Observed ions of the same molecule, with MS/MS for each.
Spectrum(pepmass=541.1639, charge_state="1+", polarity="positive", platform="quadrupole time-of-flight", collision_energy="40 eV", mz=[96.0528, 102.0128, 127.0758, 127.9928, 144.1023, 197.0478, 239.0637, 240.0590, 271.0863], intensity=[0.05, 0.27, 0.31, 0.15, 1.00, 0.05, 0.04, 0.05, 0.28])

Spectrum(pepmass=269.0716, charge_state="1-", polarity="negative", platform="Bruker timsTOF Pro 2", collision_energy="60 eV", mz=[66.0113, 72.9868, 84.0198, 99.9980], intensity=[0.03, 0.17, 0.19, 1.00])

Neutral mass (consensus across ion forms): 270.0783 from 541.1639 as [2M+H]+; 270.0789 from 269.0716 as [M-H]-
1. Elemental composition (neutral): C10H14N4O3S
2. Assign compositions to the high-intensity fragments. from the [2M+H]+ precursor, 271.0863 C10H15N4O3S+; 144.1023 C7H14NO2+; 127.9928 C3H2N3OS+; 102.0128 C2H4N3S+
3. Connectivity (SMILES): C(=O)(CC1(NC(=O)Nc2nncs2)CCC1)OC
